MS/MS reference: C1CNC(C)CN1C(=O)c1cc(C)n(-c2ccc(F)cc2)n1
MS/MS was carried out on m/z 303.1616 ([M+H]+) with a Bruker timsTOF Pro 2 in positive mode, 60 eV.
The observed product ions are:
m/z & Intensity \\
95.029 & 72 \\
107.030 & 205 \\
133.033 & 129 \\
134.041 & 414 \\
148.056 & 169 \\
160.044 & 1000 \\
174.059 & 79 \\
203.062 & 251 \\
CCS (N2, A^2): 171.9
